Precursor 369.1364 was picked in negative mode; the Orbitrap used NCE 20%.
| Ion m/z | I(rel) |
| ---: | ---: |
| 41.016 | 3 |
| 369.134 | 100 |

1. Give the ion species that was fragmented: [M-H]-
2. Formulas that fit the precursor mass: C12H27N4O5PS (-0.8 ppm), C22H18N4O2 (+1.9 ppm), C15H28Cl2N2O4 (+2.9 ppm); 44 CHNOPSFCl formulas within 5 ppm
3. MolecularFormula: C22H18N4O2
4. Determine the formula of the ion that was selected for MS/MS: C22H17N4O2-
5. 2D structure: c1cccn1-c1ccc(C(=O)Nc2ccccc2-c2ccc(=O)n(C)n2)cc1
